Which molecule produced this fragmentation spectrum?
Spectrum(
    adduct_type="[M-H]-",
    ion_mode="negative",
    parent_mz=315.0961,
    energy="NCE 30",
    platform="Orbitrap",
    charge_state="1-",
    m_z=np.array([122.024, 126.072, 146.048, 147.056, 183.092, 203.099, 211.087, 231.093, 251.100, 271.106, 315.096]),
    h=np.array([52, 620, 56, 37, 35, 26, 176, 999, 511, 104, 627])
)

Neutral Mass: 316.1035
Fragments: 271.106 C13H14F3N2O-, 251.100 C13H13F2N2O-, 231.093 C13H12FN2O-, 211.087 C13H11N2O-, 147.056 C8H7N2O-, 146.048 C8H6N2O-, 126.072 C7H9FN-, 122.024 C6H4NO2-
Formula: C14H15F3N2O3
Rdbe: 7
Groups: carboxylic acid; amide; pyridine; pyrrolidine; trifluoromethyl
Smiles: CC1(C)C(C(F)(F)F)CCN1C(=O)c1ccnc(C(=O)O)c1
